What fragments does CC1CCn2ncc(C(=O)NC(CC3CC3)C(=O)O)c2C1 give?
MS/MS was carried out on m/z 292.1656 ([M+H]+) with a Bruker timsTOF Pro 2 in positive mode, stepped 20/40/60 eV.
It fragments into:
{"productMz": [292.1664, 163.0871, 137.1080, 81.0456, 246.1606, 121.0403, 135.0923, 95.0611, 136.0993, 96.0815, 190.0980, 80.0505],
 "y": [100, 35, 17, 11, 11, 8, 6, 5, 4, 3, 2, 2]}
